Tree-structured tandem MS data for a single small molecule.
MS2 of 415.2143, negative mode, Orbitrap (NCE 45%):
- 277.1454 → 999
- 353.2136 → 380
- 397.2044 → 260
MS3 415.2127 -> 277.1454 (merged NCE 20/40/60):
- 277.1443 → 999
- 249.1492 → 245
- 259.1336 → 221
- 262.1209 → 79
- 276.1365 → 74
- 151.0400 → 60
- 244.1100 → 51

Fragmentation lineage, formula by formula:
C24H31O6- -(C8H10O2)-> C16H21O4-
Question: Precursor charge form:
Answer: [M-H]-
Question: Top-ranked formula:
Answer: C24H32O6
Question: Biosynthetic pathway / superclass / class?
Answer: Terpenoids / Steroids
Question: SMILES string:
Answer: c1cc(C2CCC3(O)C4CCC5CC(O)CCC5(C)C4C(=O)C(O)C23C)coc1=O
